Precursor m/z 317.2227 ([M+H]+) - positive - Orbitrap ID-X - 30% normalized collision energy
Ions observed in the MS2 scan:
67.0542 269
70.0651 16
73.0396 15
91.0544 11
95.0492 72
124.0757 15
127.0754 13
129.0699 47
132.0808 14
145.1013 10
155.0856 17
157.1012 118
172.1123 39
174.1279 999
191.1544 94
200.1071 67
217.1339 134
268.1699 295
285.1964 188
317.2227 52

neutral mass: 316.2151
precursor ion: C19H29N2O2+
fragments: 268.1699 C18H22NO+; 174.1279 C12H16N+; 67.0542 C5H7+
formula: C19H28N2O2
groups: amide, methoxy, primary amine, benzene ring, piperidine
smiles: COC1CCCC1C(=O)N1CCC(CN)(c2ccccc2)CC1
